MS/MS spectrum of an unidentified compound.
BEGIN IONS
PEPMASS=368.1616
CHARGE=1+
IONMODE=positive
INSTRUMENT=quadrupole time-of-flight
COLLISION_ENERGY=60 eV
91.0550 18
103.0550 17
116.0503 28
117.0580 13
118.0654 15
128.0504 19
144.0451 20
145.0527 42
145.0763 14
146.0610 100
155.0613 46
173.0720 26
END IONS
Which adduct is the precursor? [M+H]+
Q: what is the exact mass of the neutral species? 367.1532
Calculated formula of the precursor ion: C20H22N3O4+
Key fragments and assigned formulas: 173.0720 C10H9N2O+; 155.0613 C10H7N2+; 146.0610 C9H8NO+; 145.0527 C9H7NO+; 116.0503 C8H6N+
m/z 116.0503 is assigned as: C8H6N+
Anyone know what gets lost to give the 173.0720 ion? C10H13NO3
Which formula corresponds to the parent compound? C20H21N3O4
RDB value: 12
Moieties: amide, methoxy, benzene ring
Proposed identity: N-(4,5-dimethoxy-2-methylphenyl)-2-(3-methyl-4-oxo-3,4-dihydrophthalazin-1-yl)acetamide
Please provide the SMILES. COc1cc(C)c(NC(=O)Cc2nn(C)c(=O)c3ccccc23)cc1OC
